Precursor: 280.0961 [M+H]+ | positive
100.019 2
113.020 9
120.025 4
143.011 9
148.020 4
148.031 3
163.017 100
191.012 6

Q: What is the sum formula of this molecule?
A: C12H13F4NO2
Q: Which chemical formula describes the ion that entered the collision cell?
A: C12H14F4NO2+
Q: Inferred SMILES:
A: C(O)C(CC)NC(=O)c1ccc(F)cc1C(F)(F)F
Q: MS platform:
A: Bruker timsTOF Pro 2
Q: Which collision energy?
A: 60 eV
Q: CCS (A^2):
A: 151.8
